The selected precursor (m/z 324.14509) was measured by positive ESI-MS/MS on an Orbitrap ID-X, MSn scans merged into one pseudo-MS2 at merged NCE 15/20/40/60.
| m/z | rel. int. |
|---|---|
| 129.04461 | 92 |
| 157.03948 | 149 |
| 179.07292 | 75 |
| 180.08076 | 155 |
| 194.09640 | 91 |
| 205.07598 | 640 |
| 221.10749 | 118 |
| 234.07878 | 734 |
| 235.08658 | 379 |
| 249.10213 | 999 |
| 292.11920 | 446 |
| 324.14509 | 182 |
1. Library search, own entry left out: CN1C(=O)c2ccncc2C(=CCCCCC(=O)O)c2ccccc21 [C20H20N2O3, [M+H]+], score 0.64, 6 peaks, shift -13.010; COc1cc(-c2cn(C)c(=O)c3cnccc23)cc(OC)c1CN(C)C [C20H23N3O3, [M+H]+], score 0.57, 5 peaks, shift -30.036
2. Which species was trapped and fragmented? [M+H]+
3. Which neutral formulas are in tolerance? C9H18F5N5O2 (-0.8 ppm), C17H17N5O2 (-1.3 ppm), C11H22ClF4N3O (-2.9 ppm); 18 CHNOPSFCl formulas within 5 ppm
4. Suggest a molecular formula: C17H17N5O2
5. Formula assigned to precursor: C17H18N5O2+
6. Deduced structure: n1(C)nnnc1-c1cccc(NC(=O)C(OC)c2ccccc2)c1
